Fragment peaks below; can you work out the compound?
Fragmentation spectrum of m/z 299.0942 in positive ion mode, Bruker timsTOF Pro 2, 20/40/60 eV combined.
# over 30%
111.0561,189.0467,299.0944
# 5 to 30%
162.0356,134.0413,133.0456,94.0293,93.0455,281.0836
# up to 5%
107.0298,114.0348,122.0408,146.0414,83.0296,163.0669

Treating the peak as [M+H]+ leaves a neutral of 299.0942 - 1.0073 = 298.0869 Da.
Of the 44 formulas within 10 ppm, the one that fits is C15H11FN4O2 (+1.1 ppm, RDBE 12).
Explaining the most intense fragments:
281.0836 C15H10FN4O+, loss of water (H2O)
189.0467 C10H6FN2O+, loss of C5H6N2O
94.0293 C5H4NO+, loss of C10H8FN3O
Explained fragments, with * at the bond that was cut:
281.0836 *c1cccnc1NC(=O)c1c[nH]nc1-c1ccccc1F
189.0467 *C(=O)c1c[nH]nc1-c1ccccc1F
94.0293 *c1ncccc1O
Correct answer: Oc1cccnc1NC(=O)c1c[nH]nc1-c1ccccc1F with formula C15H11FN4O2
